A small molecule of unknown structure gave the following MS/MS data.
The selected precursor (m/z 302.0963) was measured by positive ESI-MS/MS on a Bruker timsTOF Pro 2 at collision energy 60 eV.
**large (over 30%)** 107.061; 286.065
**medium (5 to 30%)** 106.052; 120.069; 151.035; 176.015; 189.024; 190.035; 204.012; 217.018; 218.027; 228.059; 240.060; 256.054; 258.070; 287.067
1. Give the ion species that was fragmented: [M+H]+
2. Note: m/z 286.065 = C14H12N3O2S+
3. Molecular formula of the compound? C15H15N3O2S
4. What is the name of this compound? 5,6-dimethoxy-2-[2-(1-methyl-1H-imidazol-2-yl)ethenyl]-1,3-benzothiazole
5. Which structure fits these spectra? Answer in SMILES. n1ccn(C)c1C=Cc1nc2cc(OC)c(OC)cc2s1
